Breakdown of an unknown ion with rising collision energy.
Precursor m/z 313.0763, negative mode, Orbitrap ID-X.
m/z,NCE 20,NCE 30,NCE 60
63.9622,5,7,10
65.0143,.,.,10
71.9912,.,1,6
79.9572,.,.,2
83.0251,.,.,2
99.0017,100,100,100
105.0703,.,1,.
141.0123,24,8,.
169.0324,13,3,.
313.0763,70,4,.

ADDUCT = [M-H]-
FRAGMENTS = 141.0123 C5H5N2OS-; 99.0017 C3H3N2S-; 65.0143 C3HN2-
FORMULA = C15H14N4O2S
SMILES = c1ccccc1-c1noc(CCCC(=O)Nc2nccs2)n1
